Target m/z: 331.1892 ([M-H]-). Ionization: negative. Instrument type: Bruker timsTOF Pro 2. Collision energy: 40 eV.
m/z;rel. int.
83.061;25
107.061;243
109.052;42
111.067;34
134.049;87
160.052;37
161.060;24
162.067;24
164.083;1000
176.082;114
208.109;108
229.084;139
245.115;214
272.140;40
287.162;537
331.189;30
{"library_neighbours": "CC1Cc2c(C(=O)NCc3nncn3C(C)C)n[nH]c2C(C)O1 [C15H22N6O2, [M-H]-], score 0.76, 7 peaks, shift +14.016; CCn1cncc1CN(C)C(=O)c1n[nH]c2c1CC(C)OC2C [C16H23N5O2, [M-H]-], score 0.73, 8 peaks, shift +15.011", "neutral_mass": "332.1961", "formula": "C16H24N6O2", "smiles": "CC1Cc2c(C(=O)N(C)Cc3nncn3C(C)C)n[nH]c2C(C)O1"}
